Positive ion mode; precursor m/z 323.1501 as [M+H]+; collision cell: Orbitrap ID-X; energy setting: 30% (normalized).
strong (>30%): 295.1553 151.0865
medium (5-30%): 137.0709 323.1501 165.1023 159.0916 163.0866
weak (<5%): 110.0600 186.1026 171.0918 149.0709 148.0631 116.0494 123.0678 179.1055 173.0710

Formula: C18H18N4O2
Smiles: COc1cc(N2CCN(Cc3cccc(C#N)c3)CC2=O)ccn1
